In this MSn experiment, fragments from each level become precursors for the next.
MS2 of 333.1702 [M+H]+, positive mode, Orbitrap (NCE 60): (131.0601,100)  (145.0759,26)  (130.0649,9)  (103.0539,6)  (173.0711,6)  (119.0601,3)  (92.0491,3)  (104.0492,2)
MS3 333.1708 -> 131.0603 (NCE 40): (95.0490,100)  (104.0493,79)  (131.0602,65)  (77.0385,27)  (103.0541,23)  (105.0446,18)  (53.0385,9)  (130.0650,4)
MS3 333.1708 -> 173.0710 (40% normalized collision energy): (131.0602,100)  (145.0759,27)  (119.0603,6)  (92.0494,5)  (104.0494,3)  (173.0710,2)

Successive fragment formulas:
C20H21N4O+ -(C12H14N2O)-> C8H7N2+
C20H21N4O+ -(C10H12N2)-> C10H9N2O+
Formula: C20H20N4O
Smiles: C(#N)c1cccc(C(C)N(C)C(=O)CCc2[nH]nc3ccccc23)c1
